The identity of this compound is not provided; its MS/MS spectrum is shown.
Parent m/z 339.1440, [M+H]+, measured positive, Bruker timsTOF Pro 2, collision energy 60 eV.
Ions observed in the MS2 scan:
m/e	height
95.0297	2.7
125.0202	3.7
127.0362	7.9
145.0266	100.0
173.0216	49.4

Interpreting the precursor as [M+H]+ gives M = 339.1440 - 1.0073, i.e. 338.1367 Da.
Of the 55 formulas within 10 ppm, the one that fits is C16H17F3N4O (+3.8 ppm, RDBE 9).
Interpretation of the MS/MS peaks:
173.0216 C8H4F3O+, loss of C8H14N4
145.0266 C7H4F3+, loss of C9H14N4O
125.0202 C7H3F2+, loss of C9H15FN4O
Here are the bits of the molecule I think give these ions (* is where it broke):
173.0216 *C(=O)c1ccc(C(F)F)c(F)c1
145.0266 *c1ccc(C(F)F)c(F)c1
Output: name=1-[4-(difluoromethyl)-3-fluorobenzoyl]-3-[(1H-1,2,4-triazol-1-yl)methyl]piperidine; formula=C16H17F3N4O; smiles=O=C(c1ccc(C(F)F)c(F)c1)N1CCCC(Cn2cncn2)C1
